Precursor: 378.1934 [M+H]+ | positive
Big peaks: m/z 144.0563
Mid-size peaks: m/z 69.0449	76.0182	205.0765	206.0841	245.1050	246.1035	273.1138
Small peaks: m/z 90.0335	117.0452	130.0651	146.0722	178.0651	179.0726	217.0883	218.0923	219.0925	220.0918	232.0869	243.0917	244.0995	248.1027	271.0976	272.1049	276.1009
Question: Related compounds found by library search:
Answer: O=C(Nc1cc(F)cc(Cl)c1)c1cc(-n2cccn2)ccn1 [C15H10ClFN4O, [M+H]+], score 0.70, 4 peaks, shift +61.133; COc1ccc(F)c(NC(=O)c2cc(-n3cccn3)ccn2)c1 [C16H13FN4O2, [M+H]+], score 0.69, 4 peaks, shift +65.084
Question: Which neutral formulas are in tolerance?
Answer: C10H28FN7O5S (+1.2 ppm), C21H23N5O2 (+2.5 ppm), C11H29F2N7OS2 (+4.8 ppm), C15H28FN5O3S (-9.5 ppm); 59 CHNOPSFCl formulas within 10 ppm
Question: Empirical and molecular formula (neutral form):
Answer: C21H23N5O2
Question: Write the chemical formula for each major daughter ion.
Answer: 273.1138 C17H13N4+; 206.0841 C14H10N2+; 144.0563 C8H6N3+
Question: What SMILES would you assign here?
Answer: c1ccn(-c2ccnc(C(=O)Nc3cc(CN4CCOCC4)ccc3C)c2)n1
Question: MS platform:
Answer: Bruker timsTOF Pro 2
Question: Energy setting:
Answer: 60 eV
Question: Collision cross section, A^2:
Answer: 199.7
